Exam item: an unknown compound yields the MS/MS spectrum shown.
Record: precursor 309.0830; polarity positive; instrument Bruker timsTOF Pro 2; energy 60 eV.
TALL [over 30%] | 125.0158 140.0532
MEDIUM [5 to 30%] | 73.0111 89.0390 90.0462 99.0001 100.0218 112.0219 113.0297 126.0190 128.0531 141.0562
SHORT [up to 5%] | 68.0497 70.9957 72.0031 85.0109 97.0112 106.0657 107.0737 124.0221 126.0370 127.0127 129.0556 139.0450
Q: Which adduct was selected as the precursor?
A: [M+H]+
Q: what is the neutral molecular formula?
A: C15H17ClN2OS
Q: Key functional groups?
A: amide, benzene ring, thiazole, aryl chloride
Q: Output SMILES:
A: C(NC(=O)Cc1ccccc1Cl)C(C)c1nc(C)cs1
